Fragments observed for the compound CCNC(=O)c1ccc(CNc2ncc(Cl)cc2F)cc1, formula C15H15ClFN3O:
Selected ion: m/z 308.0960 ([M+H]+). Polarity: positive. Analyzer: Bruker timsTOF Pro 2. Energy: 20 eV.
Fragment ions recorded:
abundant (>30%): 106.066 150.092 159.012 162.092. low abundance (<5%): 94.066 147.012.
